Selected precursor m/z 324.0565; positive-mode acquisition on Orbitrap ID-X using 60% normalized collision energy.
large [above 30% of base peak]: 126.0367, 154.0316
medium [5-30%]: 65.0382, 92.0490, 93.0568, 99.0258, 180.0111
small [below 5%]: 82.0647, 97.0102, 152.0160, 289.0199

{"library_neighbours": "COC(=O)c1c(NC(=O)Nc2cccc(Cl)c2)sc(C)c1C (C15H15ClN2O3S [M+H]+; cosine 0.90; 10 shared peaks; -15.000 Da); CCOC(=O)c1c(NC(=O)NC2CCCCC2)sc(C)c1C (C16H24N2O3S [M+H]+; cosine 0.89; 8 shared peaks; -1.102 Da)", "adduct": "[M+H]+", "formula": "C14H14ClN3O2S", "groups": "amide; urea; benzene ring; thiophene; aryl chloride", "smiles": "Cc1sc(NC(=O)Nc2ccc(Cl)cc2)c(C(N)=O)c1C", "name": "2-{[(4-chloroanilino)carbonyl]amino}-4,5-dimethylthiophene-3-carboxamide"}
